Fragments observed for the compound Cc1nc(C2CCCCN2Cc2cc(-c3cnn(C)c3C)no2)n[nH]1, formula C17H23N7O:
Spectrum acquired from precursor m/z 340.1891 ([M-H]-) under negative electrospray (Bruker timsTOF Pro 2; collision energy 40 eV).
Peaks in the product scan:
219.125 45
177.115 530
175.075 39
165.115 999
164.083 39
163.098 78
160.052 94
148.088 111
134.072 92
132.056 35
122.072 335
121.064 169
108.057 154
96.057 81
95.049 56
82.041 64
CCS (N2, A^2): 187.6
